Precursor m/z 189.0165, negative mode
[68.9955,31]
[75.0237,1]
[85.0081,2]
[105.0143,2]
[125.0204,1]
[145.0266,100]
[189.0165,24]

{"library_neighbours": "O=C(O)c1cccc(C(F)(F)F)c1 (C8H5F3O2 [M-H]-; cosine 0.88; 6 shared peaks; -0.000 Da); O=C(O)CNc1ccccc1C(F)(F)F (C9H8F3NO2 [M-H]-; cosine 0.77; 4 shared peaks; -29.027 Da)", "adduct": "[M-H]-", "candidate_formulas": "C6H2N6O2 (-0.8 ppm), C6H10N2OS2 (+1.7 ppm), C8H5F3O2 (-2.0 ppm), C11H4F2O (+4.0 ppm)", "formula": "C8H5F3O2", "fragments": "145.0266 C7H4F3-, 68.9955 CF3-", "smiles": "O=C(O)c1ccc(C(F)(F)F)cc1", "name": "4-(Trifluoromethyl)benzoic acid", "instrument": "Orbitrap ID-X, MSn scans merged into one pseudo-MS2", "collision_energy": "merged NCE 20/30/40/60"}
